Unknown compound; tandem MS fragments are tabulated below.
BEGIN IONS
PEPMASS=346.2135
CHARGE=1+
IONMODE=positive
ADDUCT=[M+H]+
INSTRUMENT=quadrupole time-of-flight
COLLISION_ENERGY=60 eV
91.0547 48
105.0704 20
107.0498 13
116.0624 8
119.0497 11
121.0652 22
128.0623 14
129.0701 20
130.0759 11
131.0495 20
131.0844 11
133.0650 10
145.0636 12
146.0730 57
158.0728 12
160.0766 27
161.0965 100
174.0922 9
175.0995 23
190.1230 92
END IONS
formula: C19H27N3O3
smiles: COc1cccc2c1CCN(CC(=O)N1CCCC(C(N)=O)C1)CC2
